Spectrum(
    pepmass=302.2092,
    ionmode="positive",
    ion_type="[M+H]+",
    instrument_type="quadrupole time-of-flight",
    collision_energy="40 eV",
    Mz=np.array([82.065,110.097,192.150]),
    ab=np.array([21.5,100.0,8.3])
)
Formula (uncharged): C15H23N7
Which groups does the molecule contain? tertiary amine; piperidine; pyrazole
Proposed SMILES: Cc1cnn(CC2CCCCN2Cc2nnnn2C2CC2)c1
